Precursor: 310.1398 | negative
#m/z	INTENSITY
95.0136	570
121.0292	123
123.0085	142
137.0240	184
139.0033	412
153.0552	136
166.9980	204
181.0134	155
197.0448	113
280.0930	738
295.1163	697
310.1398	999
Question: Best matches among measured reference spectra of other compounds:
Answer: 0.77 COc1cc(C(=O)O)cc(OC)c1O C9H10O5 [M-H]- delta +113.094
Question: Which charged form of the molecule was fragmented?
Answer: [M-H]-
Question: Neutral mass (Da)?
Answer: 311.1481
Question: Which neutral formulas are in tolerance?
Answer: C9H22ClN7O3 (-0.6 ppm), C14H24ClF2NO2 (+2.3 ppm), C14H21N3O5 (-3.4 ppm), C10H17F4N7 (-3.5 ppm), C12H20F3N3O3 (+4.5 ppm); 13 CHNOPSFCl formulas within 5 ppm
Question: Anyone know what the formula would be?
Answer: C14H21N3O5
Question: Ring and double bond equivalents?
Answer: 6
Question: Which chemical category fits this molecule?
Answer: Benzene and substituted derivatives / Benzoic acids and derivatives
Question: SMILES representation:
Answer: COc1cc(C(=O)OCCCCN=C(N)N)cc(OC)c1O
Question: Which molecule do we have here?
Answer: Leonurine
Question: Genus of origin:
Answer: Leonurus
Question: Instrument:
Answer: Orbitrap ID-X, MSn scans merged into one pseudo-MS2
Question: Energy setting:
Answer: merged NCE 20/30/40/60
